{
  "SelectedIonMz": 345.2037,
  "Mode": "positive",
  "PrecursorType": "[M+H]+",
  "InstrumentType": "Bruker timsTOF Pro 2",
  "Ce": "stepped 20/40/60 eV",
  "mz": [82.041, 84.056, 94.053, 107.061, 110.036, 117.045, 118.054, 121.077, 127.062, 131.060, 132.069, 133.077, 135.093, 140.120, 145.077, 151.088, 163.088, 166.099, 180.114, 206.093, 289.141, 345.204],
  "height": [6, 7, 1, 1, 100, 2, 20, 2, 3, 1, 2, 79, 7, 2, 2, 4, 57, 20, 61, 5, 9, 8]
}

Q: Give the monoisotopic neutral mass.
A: 344.1961
Q: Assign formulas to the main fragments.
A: 289.141 C13H17N6O2+; 180.114 C9H14N3O+; 166.099 C8H12N3O+; 163.088 C9H11N2O+; 133.077 C8H9N2+; 118.054 C7H6N2+; 110.036 C4H4N3O+; 84.056 C3H6N3+
Q: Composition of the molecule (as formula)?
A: C17H24N6O2
Q: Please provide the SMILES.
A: CC(C)(C)n1nccc1NC(=O)NC1(c2ncccn2)CCOCC1
Q: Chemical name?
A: 3-(1-tert-butyl-1H-pyrazol-5-yl)-1-[4-(pyrimidin-2-yl)oxan-4-yl]urea
